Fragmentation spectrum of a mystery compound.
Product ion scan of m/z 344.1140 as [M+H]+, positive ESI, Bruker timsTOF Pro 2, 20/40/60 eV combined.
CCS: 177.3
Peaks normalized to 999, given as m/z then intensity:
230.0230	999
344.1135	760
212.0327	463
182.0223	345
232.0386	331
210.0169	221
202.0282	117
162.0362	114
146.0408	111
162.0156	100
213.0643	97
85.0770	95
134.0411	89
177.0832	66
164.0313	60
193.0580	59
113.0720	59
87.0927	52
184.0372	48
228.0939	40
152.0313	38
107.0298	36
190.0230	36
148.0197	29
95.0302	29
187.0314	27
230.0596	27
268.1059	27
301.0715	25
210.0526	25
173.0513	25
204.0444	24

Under [M+H]+, neutral M equals 344.1140 - 1.0073 = 343.1067 Da.
Mass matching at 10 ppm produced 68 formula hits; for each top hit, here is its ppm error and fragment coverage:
C11H14F5N5O2 -0.1 ppm, 97%
C19H13N5O2 -0.6 ppm, 86%
C11H17N7O4S +1.3 ppm, 83%
C14H13F4N5O +3.2 ppm, 96%
C14H16F3N5S -3.3 ppm, 93%
NOTE: C14H13F4N5O and C11H14F5N5O2 tie on coverage -> reporting C14H13F4N5O (+3.2 ppm, RDBE 9)
Sub-formulas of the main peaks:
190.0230 C6H3F3N3O+, loss of C8H11FN2
113.0720 C5H9N2O+, loss of C9H5F4N3
87.0927 C4H11N2+, loss of C10H3F4N3O
85.0770 C4H9N2+, loss of C10H5F4N3O
Each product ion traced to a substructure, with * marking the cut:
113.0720 *C(=O)N1CCNCC1
87.0927 *N1CCNCC1
85.0770 *N1CCNCC1
So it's O=C(c1nnn(-c2ccccc2F)c1C(F)(F)F)N1CCNCC1, which fits C14H13F4N5O.
